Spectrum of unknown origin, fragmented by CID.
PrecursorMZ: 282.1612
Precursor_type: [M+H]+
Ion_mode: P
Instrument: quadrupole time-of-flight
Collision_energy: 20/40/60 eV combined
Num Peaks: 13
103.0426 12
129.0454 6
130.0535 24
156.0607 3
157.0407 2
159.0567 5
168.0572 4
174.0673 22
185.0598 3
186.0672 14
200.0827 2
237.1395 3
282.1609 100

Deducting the [M+H]+ adduct from the precursor gives 282.1612 - 1.0073 = 281.1539 Da.
Only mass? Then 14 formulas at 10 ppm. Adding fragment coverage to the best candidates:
C7H20FN9S -2.6 ppm, 44%
C9H21ClFN7 +2.9 ppm, 57%
C17H19N3O +4.0 ppm, 97%
C7H17F2N9O +5.4 ppm, 87%
C10H16FN9 +9.4 ppm, 43%
Chosen: C17H19N3O. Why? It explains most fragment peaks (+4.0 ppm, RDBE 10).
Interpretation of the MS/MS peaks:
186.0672 C10H8N3O+, loss of C7H12
185.0598 C10H7N3O+, loss of C7H13
174.0673 C9H8N3O+, loss of C8H12
168.0572 C10H6N3+, loss of C7H14O
159.0567 C9H7N2O+, loss of C8H13N
130.0535 C8H6N2+, loss of C9H14NO
129.0454 C8H5N2+, loss of C9H15NO
103.0426 C7H5N+, loss of C10H15N2O
Cleavage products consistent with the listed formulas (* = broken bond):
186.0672 *C(*)NC(=O)c1ccnc2ccncc12
185.0598 *C(*)NC(=O)c1ccnc2ccncc12
174.0673 *NC(=O)c1ccnc2ccncc12
159.0567 *C(=O)c1ccnc2ccncc12
All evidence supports C17H19N3O with the connectivity O=C(NC1CC12CCCCC2)c1ccnc2ccncc12.
